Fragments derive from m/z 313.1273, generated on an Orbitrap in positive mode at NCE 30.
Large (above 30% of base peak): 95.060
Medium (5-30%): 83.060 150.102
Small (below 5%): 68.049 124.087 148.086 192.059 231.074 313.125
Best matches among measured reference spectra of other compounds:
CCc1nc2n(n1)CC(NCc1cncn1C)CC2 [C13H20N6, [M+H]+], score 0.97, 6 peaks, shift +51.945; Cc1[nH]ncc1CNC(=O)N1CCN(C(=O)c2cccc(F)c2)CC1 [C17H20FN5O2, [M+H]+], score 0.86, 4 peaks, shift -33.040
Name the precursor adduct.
[M+H]+
Formula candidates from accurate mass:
C14H15F3N4O (+0.7 ppm), C14H23F3S2 (+2.2 ppm), C15H20O7 (-2.8 ppm), C11H17ClN8O (-4.4 ppm); 21 CHNOPSFCl formulas within 5 ppm
Which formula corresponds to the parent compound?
C14H15F3N4O
Elucidated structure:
Cn1cncc1CN1CC(Oc2ccnc(C(F)(F)F)c2)C1
Compound:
4-({1-[(1-methyl-1H-imidazol-5-yl)methyl]azetidin-3-yl}oxy)-2-(trifluoromethyl)pyridine
